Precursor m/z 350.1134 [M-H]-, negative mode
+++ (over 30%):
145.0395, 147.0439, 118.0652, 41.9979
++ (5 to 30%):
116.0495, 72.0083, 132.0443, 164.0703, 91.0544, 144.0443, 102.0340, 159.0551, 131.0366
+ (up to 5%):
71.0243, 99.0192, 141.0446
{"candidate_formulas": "C20H18FN3S (+0.4 ppm), C9H23F2N5O3S2 (-1.0 ppm), C14H18ClN7O2 (-1.1 ppm), C19H17N3O4 (-3.5 ppm); 38 CHNOPSFCl formulas within 5 ppm", "formula": "C19H17N3O4", "groups": "carboxylic acid, amide, benzene ring", "smiles": "O=C(Cn1ncc2ccccc2c1=O)NC(Cc1ccccc1)C(=O)O", "instrument": "Orbitrap ID-X", "collision_energy": "NCE 60"}
